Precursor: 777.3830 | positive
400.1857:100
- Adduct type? [2M+Na]+
- Formula: C20H23N7O
- Which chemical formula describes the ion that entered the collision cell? C40H46N14NaO2+
- Annotate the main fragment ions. 400.1857 C20H23N7NaO+
- Instrument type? Bruker timsTOF Pro 2
- CE: 20 eV
- CCS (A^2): 284.8
